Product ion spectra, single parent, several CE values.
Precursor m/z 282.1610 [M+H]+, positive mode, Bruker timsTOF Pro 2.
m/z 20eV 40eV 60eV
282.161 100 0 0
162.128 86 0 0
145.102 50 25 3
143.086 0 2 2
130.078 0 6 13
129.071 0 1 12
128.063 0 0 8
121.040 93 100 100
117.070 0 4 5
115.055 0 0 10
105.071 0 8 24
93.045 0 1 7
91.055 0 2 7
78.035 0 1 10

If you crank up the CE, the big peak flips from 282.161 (C17H20N3O+) to 121.040 (C6H5N2O+).
fragments	162.128 C11H16N+; 145.102 C11H13+; 130.078 C10H10+; 129.071 C10H9+; 121.040 C6H5N2O+; 115.055 C9H7+; 105.071 C8H9+
formula	C17H19N3O
smiles	Cc1cccc(C2CCCN2C(=O)Nc2cccnc2)c1
